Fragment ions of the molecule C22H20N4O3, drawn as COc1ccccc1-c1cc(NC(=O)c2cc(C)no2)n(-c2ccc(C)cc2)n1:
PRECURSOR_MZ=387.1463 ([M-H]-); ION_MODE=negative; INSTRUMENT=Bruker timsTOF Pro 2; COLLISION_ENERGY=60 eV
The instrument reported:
Product m/z | I(rel) | assignment
155.0628 | 100 | C10H7N2-
118.0306 | 78 | 
207.0921 | 56 | 
287.1022 | 49 | 
185.0719 | 33 | C11H9N2O-
141.0445 | 28 | 
168.0551 | 21 | 
117.0355 | 20 | 
131.0604 | 16 | 
286.1006 | 16 | C18H12N3O-
157.0422 | 15 | 
275.1038 | 10 | 
247.0887 | 9 | C16H11N2O-
286.0925 | 8 | 
133.0662 | 6 | 
102.0340 | 5 | 
288.1105 | 4 | 
90.0349 | 4 | 
274.1008 | 3 | C17H12N3O-
Collision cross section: 203.8
